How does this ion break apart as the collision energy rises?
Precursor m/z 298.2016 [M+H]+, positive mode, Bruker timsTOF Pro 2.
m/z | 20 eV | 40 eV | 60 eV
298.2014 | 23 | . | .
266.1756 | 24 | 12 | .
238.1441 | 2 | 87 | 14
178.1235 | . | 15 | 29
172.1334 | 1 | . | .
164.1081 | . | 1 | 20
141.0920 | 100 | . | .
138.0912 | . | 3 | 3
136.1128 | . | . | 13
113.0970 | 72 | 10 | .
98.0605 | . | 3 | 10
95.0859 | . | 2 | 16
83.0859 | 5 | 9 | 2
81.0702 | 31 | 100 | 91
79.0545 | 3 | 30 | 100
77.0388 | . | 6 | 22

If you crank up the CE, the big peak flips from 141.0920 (C8H13O2+) to 79.0545 (C6H7+).
1. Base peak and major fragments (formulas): 266.1756 C15H24NO3+; 238.1441 C13H20NO3+; 178.1235 C11H16NO+; 164.1081 C10H14NO+; 141.0920 C8H13O2+; 136.1128 C9H14N+; 113.0970 C7H13O+; 95.0859 C7H11+
2. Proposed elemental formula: C16H27NO4
3. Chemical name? 3-{1-[1-(2-methoxyethyl)cyclobutanecarbonyl]piperidin-3-yl}propanoic acid
4. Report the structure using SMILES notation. O=C(O)CCC1CCCN(C(=O)C2(CCOC)CCC2)C1
